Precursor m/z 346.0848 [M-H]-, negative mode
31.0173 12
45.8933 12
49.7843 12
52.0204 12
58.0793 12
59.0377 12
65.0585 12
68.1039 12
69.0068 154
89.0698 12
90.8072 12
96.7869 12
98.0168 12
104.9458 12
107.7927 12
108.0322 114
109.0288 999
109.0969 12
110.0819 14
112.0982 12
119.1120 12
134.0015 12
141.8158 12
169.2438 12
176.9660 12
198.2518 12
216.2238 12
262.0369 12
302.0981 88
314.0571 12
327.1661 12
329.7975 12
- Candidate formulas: C18H18ClNO4 (-1.0 ppm), C11H14F5N3O4 (+4.7 ppm), C11H20F3N3O2S2 (-8.1 ppm), C17H13N7S (-9.3 ppm); 89 CHNOPSFCl formulas within 10 ppm
- Deduce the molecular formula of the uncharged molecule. C18H18ClNO4
- Formula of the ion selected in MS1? C18H17ClNO4-
- Which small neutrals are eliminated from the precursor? CO2 (carbon dioxide) to 302.0981
- Functional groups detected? carboxylic acid; tertiary amine; benzene ring; aryl chloride
- Inferred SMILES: CN(CC1COc2ccccc2O1)C(C(=O)O)c1cccc(Cl)c1
- Instrument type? Bruker timsTOF Pro 2
- Energy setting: 20 eV
- Collision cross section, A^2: 268.9
